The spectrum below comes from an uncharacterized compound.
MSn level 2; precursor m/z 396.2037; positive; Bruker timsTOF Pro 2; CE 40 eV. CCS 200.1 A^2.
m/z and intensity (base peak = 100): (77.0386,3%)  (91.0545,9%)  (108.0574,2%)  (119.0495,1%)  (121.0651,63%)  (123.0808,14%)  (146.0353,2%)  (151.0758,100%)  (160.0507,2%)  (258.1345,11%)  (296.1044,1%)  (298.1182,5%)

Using [M+H]+, the arithmetic 396.2037 - 1.0073 gives 395.1964 Da for M.
Formula: C21H25N5O3, +1.7 ppm, RDBE 12 (one of 63 candidates at 10 ppm).
Major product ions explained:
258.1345 C13H16N5O+, loss of C8H10O2
151.0758 C9H11O2+, loss of C12H15N5O
123.0808 C8H11O+, loss of C13H15N5O2
121.0651 C8H9O+, loss of C13H17N5O2; methoxybenzyl
91.0545 C7H7+, loss of C14H19N5O3; benzyl/tropylium
Observed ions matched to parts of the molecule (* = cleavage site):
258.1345 *Cn1ncc2cc(C(=O)N3CCCNCC3)cnc21
151.0758 *Cc1ccc(OC)cc1OC
Thus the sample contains 1-{1-[(2,4-dimethoxyphenyl)methyl]-1H-pyrazolo[3,4-b]pyridine-5-carbonyl}-1,4-diazepane (C21H25N5O3), drawn as COc1ccc(Cn2ncc3cc(C(=O)N4CCCNCC4)cnc32)c(OC)c1.
